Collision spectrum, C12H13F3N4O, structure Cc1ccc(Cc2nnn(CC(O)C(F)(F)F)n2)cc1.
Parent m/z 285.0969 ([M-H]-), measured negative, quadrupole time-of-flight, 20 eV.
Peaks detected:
173.084 ... 1.00 / 130.067 ... 0.15 / 215.094 ... 0.13 C11H11N4O- / 145.077 ... 0.04 / 174.081 ... 0.04
Ion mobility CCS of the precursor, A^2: 167.8
